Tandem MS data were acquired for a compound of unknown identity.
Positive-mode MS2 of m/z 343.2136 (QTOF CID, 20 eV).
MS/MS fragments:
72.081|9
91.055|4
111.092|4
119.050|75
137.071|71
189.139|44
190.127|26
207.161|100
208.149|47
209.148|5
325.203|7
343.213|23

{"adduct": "[M+H]+", "neutral_mass": "342.2056", "precursor_ion": "C19H27N4O2+", "formula": "C19H26N4O2", "smiles": "CCCn1cc(C(=O)NC(C)C(C)NC(=O)c2ccccc2C)cn1"}
